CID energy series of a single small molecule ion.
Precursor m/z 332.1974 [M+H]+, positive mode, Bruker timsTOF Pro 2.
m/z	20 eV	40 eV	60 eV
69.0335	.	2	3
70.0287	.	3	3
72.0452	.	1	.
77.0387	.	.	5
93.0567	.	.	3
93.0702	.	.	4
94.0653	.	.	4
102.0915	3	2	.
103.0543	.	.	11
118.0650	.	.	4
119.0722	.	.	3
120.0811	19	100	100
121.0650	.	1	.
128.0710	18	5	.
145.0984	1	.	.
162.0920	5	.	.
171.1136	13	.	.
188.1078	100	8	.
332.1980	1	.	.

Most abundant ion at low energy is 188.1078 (C12H14NO+); at high energy it is 120.0811 (C8H10N+).
fragments: 188.1078 C12H14NO+, 171.1136 C8H15N2O2+, 128.0710 C6H10NO2+, 120.0811 C8H10N+, 103.0543 C8H7+
formula: C18H25N3O3
smiles: C(=O)(NC(C)c1ccc(NC(=O)C2CC2)cc1)N1CCOCC1C
name: N-[1-(4-cyclopropaneamidophenyl)ethyl]-3-methylmorpholine-4-carboxamide
